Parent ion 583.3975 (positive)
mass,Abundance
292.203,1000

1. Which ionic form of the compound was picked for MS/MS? [2M+H]+
2. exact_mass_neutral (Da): 291.1947
3. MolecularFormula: C16H25N3O2
4. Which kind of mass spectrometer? Bruker timsTOF Pro 2
5. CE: 20 eV
6. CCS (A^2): 230.2
